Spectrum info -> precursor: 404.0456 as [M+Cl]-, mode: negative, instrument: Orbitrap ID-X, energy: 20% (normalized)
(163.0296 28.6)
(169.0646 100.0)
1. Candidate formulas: C16H14F3N3O2S (+0.9 ppm), C18H18ClF2NOS (-1.0 ppm), C21H17ClFNS (+2.1 ppm), C21H11F4NO (-4.0 ppm), C14H21Cl2NO6 (+4.4 ppm); 69 CHNOPSFCl formulas within 5 ppm
2. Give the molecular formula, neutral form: C16H14F3N3O2S
3. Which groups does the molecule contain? amide, nitrile, thioether, pyridine, furan, trifluoromethyl
4. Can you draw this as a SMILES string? CCCNC(=O)CSc1nc(-c2ccco2)cc(C(F)(F)F)c1C#N
